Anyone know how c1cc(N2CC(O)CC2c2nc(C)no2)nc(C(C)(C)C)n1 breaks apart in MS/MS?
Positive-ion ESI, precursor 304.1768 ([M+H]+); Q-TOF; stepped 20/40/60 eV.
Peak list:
95.0612 46 C5H7N2+
121.0766 37 C7H9N2+
135.0923 25 C8H11N2+
136.0876 31 C7H10N3+
136.1003 52 C8H12N2+
150.1159 29
161.0942 34
162.1030 34 C9H12N3+
176.1185 105 C10H14N3+
177.1253 190
178.0980 48 C9H12N3O+
186.1036 23 C11H12N3+
202.1344 47 C12H16N3+
204.1133 37 C11H14N3O+
205.1207 33
206.1283 26 C11H16N3O+
220.1449 120 C12H18N3O+
288.1456 35 C14H18N5O2+
289.1525 24 C14H19N5O2+
304.1774 999 C15H22N5O2+
Ion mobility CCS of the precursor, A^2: 171.7
